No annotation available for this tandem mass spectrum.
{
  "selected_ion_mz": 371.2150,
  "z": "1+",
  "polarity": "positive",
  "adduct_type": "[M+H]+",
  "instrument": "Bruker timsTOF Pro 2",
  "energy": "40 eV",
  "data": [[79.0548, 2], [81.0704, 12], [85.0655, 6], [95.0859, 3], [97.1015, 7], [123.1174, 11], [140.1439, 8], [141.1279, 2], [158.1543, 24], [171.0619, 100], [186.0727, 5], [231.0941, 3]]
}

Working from [M+H]+: M = 371.2150 - 1.0073 = 370.2077 Da.
The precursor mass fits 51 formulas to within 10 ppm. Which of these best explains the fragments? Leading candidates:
C19H28F2N2O3 +2.5 ppm, 98%
C13H30N4O8 +3.7 ppm, 84%
C12H31FN8S2 -5.4 ppm, 77%
C18H30N2O6 -7.2 ppm, 96%
m/z 186.0727 unexplained by C18H30N2O6; explained by C19H28F2N2O3 as C9H10F2NO+.
Fragment-based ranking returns C19H28F2N2O3; error = +2.5 ppm, RDBE = 6.
Top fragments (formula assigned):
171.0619 C9H9F2O+, loss of C10H20N2O2
158.1543 C9H20NO+, loss of C10H9F2NO2
140.1439 C9H18N+, loss of C10H11F2NO3
123.1174 C9H15+, loss of C10H14F2N2O3
81.0704 C6H9+, loss of C13H20F2N2O3
Here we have 3-{[(2S,3R)-2-tert-butyloxolan-3-yl]methyl}-1-{[3-(2,2-difluoroethoxy)phenyl]methyl}urea, C19H28F2N2O3, whose SMILES is CC(C)(C)C1OCCC1CNC(=O)NCc1cccc(OCC(F)F)c1.
